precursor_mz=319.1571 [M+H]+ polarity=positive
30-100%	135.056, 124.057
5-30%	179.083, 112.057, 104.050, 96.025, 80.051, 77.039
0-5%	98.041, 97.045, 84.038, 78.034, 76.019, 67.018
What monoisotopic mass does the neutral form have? 318.1492. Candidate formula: C16H19FN4O2. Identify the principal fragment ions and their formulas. 179.083 C9H11N2O2+, 124.057 C7H7FN+, 112.057 C6H7FN+, 98.041 C5H5FN+, 96.025 C5H3FN+. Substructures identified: amide, pyridine, pyrazole, aryl fluoride. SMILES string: C(=O)(NCCc1ncccc1F)c1n[nH]c2c1CC(C)OC2C. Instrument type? Bruker timsTOF Pro 2. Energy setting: 60 eV. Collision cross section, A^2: 176.6.
